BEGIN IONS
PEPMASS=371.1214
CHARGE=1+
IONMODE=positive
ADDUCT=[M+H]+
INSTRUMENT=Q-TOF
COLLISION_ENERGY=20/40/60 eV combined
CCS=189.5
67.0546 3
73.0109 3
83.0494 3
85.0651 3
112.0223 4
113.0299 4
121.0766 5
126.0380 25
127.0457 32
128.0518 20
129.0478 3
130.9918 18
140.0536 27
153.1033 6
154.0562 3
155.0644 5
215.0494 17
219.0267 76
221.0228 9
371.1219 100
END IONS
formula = C15H22N4O3S2
smiles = Cc1csc(C(C)CNS(=O)(=O)c2cnn(C3CCOCC3)c2)n1
